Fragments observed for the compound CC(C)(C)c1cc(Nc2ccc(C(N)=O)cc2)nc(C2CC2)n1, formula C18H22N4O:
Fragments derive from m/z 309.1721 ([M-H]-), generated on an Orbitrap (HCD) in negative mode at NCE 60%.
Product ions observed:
- (41.998 21) "CNO-"
- (65.014 2)
- (66.034 16)
- (117.045 2) "C7H5N2-"
- (123.092 4)
- (135.056 5) "C7H7N2O-"
- (148.087 3) "C8H10N3-"
- (160.051 5)
- (184.051 2)
- (250.134 5) "C16H16N3-"
- (266.165 46) "C17H20N3-"
- (275.129 5) "C17H15N4-"
- (279.124 10) "C16H15N4O-"
- (291.161 36) "C18H19N4-"
- (293.140 100) "C17H17N4O-"
- (294.148 2) "C17H18N4O-"
- (309.171 96) "C18H21N4O-"
